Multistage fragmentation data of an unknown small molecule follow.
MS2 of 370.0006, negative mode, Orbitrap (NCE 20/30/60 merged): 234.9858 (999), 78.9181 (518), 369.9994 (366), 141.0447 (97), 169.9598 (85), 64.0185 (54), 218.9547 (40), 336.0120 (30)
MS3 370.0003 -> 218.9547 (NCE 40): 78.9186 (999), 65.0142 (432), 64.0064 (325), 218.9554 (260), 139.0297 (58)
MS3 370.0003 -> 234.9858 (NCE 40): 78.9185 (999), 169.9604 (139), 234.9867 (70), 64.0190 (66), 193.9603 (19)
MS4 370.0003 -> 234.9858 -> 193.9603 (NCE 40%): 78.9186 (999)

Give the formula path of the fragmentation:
C17H13BrN3S- -(C8H9NS)-> C9H4BrN2-
C17H13BrN3S- -(C7H5NS)-> C10H8BrN2- -(C2H3N)-> C8H5BrN-
Which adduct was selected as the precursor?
[M-H]-
Molecular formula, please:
C17H14BrN3S
Report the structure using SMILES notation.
Cc1c(C(=S)Nc2ccccc2)cnn1-c1ccc(Br)cc1
